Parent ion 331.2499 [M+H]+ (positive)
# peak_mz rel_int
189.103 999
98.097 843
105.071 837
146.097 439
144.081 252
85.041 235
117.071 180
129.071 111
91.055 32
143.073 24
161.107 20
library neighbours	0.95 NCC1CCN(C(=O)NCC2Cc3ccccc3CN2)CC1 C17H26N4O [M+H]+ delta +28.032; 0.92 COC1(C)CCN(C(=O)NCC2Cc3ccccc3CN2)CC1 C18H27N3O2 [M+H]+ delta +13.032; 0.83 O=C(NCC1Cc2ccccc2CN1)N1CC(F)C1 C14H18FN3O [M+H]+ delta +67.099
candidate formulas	C19H30N4O (+2.0 ppm), C9H28F2N10O (+3.2 ppm), C19H38S2 (+3.4 ppm), C18H35ClN2O (-3.5 ppm); 10 CHNOPSFCl formulas within 10 ppm
formula	C19H30N4O
precursor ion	C19H31N4O+
fragments	189.103 C11H13N2O+; 146.097 C10H12N+; 144.081 C10H10N+; 129.071 C10H9+; 117.071 C9H9+; 105.071 C8H9+; 98.097 C6H12N+; 85.041 C3H5N2O+
diagnostic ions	91.055 = benzyl/tropylium
smiles	CN(C)CC1CCN(C(=O)NCC2Cc3ccccc3CN2)CC1
name	4-[(dimethylamino)methyl]-N-[(1,2,3,4-tetrahydroisoquinolin-3-yl)methyl]piperidine-1-carboxamide
instrument	Bruker timsTOF Pro 2
collision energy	40 eV
ccs	190.3
